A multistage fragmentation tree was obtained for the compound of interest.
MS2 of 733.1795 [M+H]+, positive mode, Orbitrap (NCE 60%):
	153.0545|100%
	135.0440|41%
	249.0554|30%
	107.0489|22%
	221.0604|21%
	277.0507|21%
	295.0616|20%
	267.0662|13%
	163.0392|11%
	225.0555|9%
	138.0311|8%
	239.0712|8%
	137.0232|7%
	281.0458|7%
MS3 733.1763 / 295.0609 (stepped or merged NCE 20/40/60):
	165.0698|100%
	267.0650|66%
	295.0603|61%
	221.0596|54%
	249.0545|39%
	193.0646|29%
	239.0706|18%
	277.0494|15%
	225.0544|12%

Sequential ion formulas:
C37H33O16+, minus C20H22O11 gives C17H11O5+
Molecular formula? C37H32O16
Name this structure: 9'-Methyl lithospermate B
Identify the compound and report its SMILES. COC(=O)C(Cc1ccc(O)c(O)c1)OC(=O)C=Cc1ccc(O)c2c1C(C(=O)OC(Cc1ccc(O)c(O)c1)C(=O)O)C(c1ccc(O)c(O)c1)O2
